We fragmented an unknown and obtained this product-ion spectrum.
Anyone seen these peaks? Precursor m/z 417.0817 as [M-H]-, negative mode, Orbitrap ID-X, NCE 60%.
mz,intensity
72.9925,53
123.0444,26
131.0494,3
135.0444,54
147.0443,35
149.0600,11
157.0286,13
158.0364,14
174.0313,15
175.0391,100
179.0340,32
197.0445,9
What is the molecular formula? C20H18O10
State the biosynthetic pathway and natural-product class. Shikimates and Phenylpropanoids / Phenylpropanoids (C6-C3) / Cinnamic acids and derivatives
Functional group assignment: carboxylic acid; ester; phenol; benzene ring
Name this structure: Salvianolic acid D
Give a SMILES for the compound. O=C(O)Cc1c(C=CC(=O)OC(Cc2ccc(O)c(O)c2)C(=O)O)ccc(O)c1O
